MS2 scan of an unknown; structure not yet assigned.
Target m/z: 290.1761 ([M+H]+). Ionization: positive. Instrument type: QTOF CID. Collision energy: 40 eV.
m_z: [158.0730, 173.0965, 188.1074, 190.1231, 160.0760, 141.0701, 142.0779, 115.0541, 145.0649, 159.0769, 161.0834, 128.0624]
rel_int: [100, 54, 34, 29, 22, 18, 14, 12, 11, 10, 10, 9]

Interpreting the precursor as [M+H]+ gives M = 290.1761 - 1.0073, i.e. 289.1688 Da.
Mass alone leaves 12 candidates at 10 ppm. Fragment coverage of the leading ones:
C17H23NO3 +3.6 ppm, 97%
C7H21F2N7O3 +4.9 ppm, 43%
C11H24N5O2P +7.1 ppm, 73%
C10H20FN7O2 +8.9 ppm, 83%
C12H21F2N5O -9.0 ppm, 41%
Going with C17H23NO3 here - most fragments fit it, +3.6 ppm off, RDBE 7.
Can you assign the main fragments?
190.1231 C12H16NO+, loss of C5H8O2
188.1074 C12H14NO+, loss of C5H10O2
173.0965 C12H13O+, loss of C5H11NO2
160.0760 C10H10NO+, loss of C7H14O2
158.0730 C11H10O+, loss of C6H14NO2
Putative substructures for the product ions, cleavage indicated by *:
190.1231 *N1Cc2ccc(OC)cc2C2(CC2)C1
188.1074 *N1Cc2ccc(OC)cc2C2(CC2)C1
173.0965 *Cc1ccc(OC)cc1C1(C*)CC1
Conclusion: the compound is COc1ccc2c(c1)C1(CC1)CN(C(=O)CC(C)OC)C2, formula C17H23NO3.
